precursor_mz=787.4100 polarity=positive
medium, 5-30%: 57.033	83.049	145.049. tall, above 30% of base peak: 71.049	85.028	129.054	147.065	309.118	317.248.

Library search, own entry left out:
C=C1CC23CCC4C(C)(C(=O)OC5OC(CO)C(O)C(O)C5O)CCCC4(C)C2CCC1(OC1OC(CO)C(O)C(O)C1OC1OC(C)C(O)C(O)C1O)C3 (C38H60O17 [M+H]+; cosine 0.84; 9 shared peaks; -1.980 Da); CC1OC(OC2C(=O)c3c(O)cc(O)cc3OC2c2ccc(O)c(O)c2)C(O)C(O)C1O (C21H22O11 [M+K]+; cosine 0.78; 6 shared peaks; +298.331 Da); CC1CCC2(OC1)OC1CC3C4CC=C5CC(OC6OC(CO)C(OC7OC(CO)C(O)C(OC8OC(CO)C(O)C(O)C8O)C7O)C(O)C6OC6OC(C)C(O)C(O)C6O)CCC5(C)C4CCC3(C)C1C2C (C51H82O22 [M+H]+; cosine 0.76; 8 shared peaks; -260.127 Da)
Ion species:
[M+H]+
Identify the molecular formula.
C39H62O16
Major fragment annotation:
317.248 C21H33O2+; 309.118 C12H21O9+; 147.065 C6H11O4+; 145.049 C6H9O4+; 129.054 C6H9O3+; 85.028 C4H5O2+; 83.049 C5H7O+; 71.049 C4H7O+
Rings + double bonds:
9
Compound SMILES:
CC(=O)C1=CCC2C3CCC4CC(OC5OC(CO)C(OC6OC(C)C(O)C(O)C6O)C(O)C5OC5OC(CO)C(O)C(O)C5O)CCC4(C)C3CCC12C
Which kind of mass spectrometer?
Orbitrap ID-X, MSn scans merged into one pseudo-MS2
Energy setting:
stepped or merged NCE 20/30/40/60
